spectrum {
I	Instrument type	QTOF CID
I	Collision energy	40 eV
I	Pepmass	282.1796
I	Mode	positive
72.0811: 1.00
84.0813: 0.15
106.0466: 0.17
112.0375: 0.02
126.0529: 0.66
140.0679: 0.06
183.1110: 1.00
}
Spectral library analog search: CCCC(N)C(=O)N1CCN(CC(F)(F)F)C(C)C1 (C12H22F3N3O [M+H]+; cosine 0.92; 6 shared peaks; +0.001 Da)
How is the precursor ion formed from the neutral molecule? [M+H]+
What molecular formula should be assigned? C12H22F3N3O
Notes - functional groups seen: amide; primary amine; tertiary amine; piperazine; trifluoromethyl
Can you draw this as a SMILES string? CC(C)C(N)C(=O)N1CCN(CC(F)(F)F)C(C)C1
